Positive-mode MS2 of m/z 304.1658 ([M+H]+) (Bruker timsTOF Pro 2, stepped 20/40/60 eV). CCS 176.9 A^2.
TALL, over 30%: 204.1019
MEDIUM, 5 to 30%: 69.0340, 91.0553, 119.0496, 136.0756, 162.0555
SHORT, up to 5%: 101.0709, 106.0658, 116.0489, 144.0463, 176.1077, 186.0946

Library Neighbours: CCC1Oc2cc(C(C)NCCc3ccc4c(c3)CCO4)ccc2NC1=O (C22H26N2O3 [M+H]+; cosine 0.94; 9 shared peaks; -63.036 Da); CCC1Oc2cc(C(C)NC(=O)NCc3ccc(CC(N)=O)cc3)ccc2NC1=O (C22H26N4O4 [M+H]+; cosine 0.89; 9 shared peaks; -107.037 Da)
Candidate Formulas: C16H21N3O3 (+0.8 ppm), C16H24ClF2N (+6.6 ppm), C10H23F2N3O5 (-6.8 ppm), C12H17N9O (+9.6 ppm); 20 CHNOPSFCl formulas within 10 ppm
Formula: C16H21N3O3
Fragments: 204.1019 C12H14NO2+; 162.0555 C9H8NO2+; 136.0756 C8H10NO+; 119.0496 C8H7O+; 91.0553 C7H7+; 69.0340 C4H5O+
Rdbe: 8
Groups: lactam; urea; benzene ring
Smiles: CCC1Oc2cc(C(C)NC(=O)NC3CC3)ccc2NC1=O
